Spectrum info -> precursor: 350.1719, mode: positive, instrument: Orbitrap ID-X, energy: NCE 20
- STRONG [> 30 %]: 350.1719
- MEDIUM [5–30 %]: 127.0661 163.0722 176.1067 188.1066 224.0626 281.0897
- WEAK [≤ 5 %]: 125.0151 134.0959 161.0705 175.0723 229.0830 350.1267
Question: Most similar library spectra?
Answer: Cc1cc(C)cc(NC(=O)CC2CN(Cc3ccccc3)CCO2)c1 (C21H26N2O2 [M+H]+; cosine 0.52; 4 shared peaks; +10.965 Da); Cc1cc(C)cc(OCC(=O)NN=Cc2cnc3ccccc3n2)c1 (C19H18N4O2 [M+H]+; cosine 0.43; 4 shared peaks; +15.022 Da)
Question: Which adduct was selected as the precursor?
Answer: [M+H]+
Question: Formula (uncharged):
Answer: C18H19N7O
Question: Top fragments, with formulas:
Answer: 188.1066 C12H14NO+; 176.1067 C11H14NO+; 175.0723 C7H7N6+; 163.0722 C6H7N6+; 134.0959 C9H12N+
Question: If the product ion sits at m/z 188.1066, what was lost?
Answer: C6H6N6
Question: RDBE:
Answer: 13
Question: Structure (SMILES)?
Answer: c1ncnn1-c1cc(N2CC(C(=O)N(CC)c3ccccc3)C2)ncn1
